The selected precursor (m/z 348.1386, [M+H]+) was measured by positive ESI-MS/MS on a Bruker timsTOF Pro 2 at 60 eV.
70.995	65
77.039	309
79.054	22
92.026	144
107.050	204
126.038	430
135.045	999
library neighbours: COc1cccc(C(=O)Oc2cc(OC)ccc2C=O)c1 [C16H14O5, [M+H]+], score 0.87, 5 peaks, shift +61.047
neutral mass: 347.1304
formula: C17H21N3O3S
fragments: 135.045 C8H7O2+, 126.038 C6H8NS+, 107.050 C7H7O+, 77.039 C6H5+
smiles: CCc1nc(CN(C)C(=O)CNC(=O)c2ccc(OC)cc2)cs1
